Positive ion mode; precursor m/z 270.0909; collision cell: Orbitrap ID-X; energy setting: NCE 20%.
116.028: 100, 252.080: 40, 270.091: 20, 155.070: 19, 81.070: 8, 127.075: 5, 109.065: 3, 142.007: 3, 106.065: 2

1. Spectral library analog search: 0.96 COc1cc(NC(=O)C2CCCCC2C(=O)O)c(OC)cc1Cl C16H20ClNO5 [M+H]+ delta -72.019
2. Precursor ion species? [M+H]+
3. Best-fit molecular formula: C11H15N3O3S
4. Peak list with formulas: 252.080 C11H14N3O2S+, 155.070 C8H11O3+, 116.028 C3H6N3S+
5. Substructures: carboxylic acid, amide
6. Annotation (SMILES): OC(=O)C1CCCCC1C(=O)Nc1nnc(C)s1
